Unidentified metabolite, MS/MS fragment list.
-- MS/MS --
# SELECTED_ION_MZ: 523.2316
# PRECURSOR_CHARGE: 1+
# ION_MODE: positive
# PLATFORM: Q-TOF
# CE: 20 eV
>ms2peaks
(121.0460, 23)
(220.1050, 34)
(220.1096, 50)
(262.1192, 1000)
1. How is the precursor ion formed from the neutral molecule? [2M+H]+
2. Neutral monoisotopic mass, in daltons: 261.1113
3. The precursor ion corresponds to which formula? C26H31N6O6+
4. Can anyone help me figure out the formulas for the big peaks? 262.1192 C13H16N3O3+, 220.1096 C11H14N3O2+
5. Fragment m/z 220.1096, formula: C11H14N3O2+
6. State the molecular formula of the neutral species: C13H15N3O3
7. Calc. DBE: 8
8. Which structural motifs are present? amide; lactam; benzene ring; piperazine
9. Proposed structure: CC(=O)Nc1cccc(C(=O)N2CCNC(=O)C2)c1
10. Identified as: N-[3-(3-oxopiperazine-1-carbonyl)phenyl]acetamide
